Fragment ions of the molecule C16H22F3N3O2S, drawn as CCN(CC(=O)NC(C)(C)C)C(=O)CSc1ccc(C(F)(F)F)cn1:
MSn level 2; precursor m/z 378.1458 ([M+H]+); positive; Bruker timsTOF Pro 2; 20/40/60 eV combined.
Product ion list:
Large (over 30%): 192.0098 220.0047. Medium (5 to 30%): 146.0218 159.1497 305.0572. Small (up to 5%): 103.0874.
